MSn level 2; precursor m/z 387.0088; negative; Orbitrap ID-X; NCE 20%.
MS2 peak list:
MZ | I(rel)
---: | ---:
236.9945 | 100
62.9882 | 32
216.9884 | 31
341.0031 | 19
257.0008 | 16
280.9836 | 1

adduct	[M+HCOO]-
formula	C8H5F11O2
fragments	341.0031 C8H4F11O2-, 257.0008 C7H2F9-, 236.9945 C7HF8-
neutral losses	CH2O2 (formic acid from the adduct) to 341.0031
groups	carboxylic acid; trifluoromethyl
name	2H,2H,3H,3H-Perfluorooctanoic acid
smiles	FC(F)(C(F)(F)C(F)(F)F)C(F)(F)C(F)(F)CCC(=O)O
